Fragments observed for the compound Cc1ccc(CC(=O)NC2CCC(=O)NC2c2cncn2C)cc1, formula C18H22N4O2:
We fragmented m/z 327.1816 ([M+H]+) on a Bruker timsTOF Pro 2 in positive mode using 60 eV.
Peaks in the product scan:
77.039 , 14
79.055 , 14
83.061 , 56
92.050 , 8
95.061 , 27
96.045 , 6
103.055 , 12
105.071 , 100
107.061 , 6
108.056 , 6
109.077 , 28
113.072 , 4
119.061 , 12
123.092 , 5
124.088 , 10
133.077 , 13
134.073 , 10
136.088 , 19
150.103 , 15
178.098 , 23
CCS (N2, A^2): 176.2
